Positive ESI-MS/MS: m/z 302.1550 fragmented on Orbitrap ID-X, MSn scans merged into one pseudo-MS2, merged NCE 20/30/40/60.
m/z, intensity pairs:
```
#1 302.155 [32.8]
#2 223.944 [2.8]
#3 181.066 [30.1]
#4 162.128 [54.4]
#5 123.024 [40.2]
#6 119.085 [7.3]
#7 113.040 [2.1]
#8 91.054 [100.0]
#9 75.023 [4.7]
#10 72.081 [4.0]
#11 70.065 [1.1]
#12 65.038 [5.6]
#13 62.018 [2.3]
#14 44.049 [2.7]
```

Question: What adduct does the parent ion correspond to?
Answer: [M+H]+
Question: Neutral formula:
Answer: C18H20FNO2
Question: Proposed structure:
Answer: CC(CN(C)Cc1ccccc1)OC(=O)c1ccc(F)cc1
